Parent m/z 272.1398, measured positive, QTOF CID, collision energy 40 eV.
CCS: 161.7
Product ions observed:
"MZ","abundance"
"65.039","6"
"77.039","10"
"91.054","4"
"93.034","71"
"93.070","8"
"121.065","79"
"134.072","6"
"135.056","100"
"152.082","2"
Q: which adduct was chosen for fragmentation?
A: [M+H-H2O]+
Q: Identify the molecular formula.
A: C15H19N3O3
Q: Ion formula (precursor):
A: C15H18N3O2+
Q: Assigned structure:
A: C1CCn2nc(C(=O)NC3C4CCC(C4)C3C(=O)O)cc21
Q: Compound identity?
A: rac-(1R,2S,3R,4S)-3-{4H,5H,6H-pyrrolo[1,2-b]pyrazole-2-amido}bicyclo[2.2.1]heptane-2-carboxylic acid
